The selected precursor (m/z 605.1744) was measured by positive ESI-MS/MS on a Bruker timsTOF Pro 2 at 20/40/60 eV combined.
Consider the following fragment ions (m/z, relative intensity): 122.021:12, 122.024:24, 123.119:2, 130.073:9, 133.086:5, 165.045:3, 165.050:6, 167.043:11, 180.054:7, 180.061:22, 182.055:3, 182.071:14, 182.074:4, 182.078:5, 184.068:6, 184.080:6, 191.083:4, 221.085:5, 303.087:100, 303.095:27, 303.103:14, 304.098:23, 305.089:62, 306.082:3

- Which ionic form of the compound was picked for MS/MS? [2M+H]+
- Give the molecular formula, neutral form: C16H15ClN2O2
- Annotated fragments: 182.074 C10H13ClN+; 122.024 C6H4NO2+
- What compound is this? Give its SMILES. O=C(c1ccc(O)nc1)N1CCCC1c1ccc(Cl)cc1
